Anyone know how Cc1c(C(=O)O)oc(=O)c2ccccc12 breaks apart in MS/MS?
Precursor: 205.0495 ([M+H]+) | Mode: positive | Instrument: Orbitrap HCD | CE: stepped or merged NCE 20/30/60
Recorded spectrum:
{95.0494, 0.23},
{103.0544, 1.00} (C8H7+),
{115.0545, 0.11} (C9H7+),
{131.0489, 0.90} (C9H7O+),
{159.0438, 0.74} (C10H7O2+),
{187.0388, 0.06} (C11H7O3+),
{205.0493, 0.46} (C11H9O4+)
